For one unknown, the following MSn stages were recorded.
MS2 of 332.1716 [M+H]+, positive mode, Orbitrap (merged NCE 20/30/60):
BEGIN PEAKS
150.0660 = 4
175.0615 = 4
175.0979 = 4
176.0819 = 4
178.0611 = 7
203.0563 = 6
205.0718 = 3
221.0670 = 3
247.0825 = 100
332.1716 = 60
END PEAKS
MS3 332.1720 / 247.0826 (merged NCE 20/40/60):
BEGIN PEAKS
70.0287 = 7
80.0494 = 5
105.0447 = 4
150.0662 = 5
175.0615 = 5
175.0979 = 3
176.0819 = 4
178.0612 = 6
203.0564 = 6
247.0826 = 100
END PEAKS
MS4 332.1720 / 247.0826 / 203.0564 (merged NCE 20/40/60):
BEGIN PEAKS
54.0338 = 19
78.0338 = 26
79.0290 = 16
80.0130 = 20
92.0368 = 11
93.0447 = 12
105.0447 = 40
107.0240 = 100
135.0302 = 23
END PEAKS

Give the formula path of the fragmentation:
C16H22N5O3+, minus C5H11N gives C11H11N4O3+, minus C2H4O gives C9H7N4O2+
Q: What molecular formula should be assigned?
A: C16H21N5O3
Q: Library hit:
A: 1,7-dimethyl-3-(2-(piperidin-1-yl)ethyl)oxazolo[2,3-f]purine-2,4(1H,3H)-dione
Q: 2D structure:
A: Cc1cn2c(nc3c2c(=O)n(CCN2CCCCC2)c(=O)n3C)o1
